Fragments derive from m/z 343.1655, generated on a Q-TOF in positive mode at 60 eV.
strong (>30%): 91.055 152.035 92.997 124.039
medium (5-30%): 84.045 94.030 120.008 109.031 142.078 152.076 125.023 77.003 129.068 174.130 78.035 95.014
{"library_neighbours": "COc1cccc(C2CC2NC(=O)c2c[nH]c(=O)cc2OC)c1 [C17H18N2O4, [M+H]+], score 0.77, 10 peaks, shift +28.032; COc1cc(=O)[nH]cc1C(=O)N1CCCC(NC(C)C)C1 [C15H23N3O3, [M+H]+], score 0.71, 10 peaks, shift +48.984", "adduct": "[M+H]+", "candidate_formulas": "C19H22N2O4 (+0.8 ppm), C14H25F3N2O2S (-1.9 ppm), C16H26ClF3O2 (+2.6 ppm), C12H19F5N6 (-2.7 ppm), C13H31N2O2PS2 (+5.2 ppm); 58 CHNOPSFCl formulas within 10 ppm", "formula": "C19H22N2O4", "fragments": "152.035 C7H6NO3+; 142.078 C11H10+; 124.039 C6H6NO2+; 120.008 C6H2NO2+; 94.030 C5H4NO+; 92.997 C5HO2+; 91.055 C7H7+; 84.045 C4H6NO+", "smiles": "COc1cc(=O)[nH]cc1C(=O)N1CCCC(CO)(c2ccccc2)C1"}
